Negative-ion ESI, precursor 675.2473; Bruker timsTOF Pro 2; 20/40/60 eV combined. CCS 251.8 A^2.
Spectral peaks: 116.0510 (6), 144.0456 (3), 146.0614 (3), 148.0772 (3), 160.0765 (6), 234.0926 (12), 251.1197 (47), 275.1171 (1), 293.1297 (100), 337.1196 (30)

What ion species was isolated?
[2M-H]-
Exact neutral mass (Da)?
338.1267
Empirical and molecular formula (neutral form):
C19H18N2O4
Assign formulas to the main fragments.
337.1196 C19H17N2O4-; 293.1297 C18H17N2O2-; 251.1197 C16H15N2O-; 234.0926 C16H12NO-; 160.0765 C10H10NO-; 146.0614 C9H8NO-; 144.0456 C9H6NO-; 116.0510 C8H6N-
Structure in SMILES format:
CC(=O)N1c2ccccc2CC1C(=O)NC(C(=O)O)c1ccccc1
